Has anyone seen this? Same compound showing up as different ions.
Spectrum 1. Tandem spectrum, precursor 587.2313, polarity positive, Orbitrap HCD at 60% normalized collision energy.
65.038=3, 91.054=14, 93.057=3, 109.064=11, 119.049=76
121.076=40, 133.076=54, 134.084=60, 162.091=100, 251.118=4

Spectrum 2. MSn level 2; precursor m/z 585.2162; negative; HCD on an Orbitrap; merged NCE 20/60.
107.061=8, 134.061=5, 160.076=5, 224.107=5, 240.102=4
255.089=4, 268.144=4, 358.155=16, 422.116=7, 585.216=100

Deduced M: 586.2240 from 587.2313 as [M+H]+, 586.2235 from 585.2162 as [M-H]-.
formula: C32H34N4O5S
fragments: from the [M-H]- precursor, 422.116 C22H20N3O4S-, 268.144 C16H18N3O-, 160.076 C10H10NO-, 134.061 C8H8NO-, 107.061 C6H7N2-
name: Orexin 2 Receptor Agonist
smiles: COc1ccc(-c2cccc(C(=O)N(C)C)c2)cc1S(=O)(=O)Nc1cccc(NCCNC(=O)c2cccc(C)c2)c1
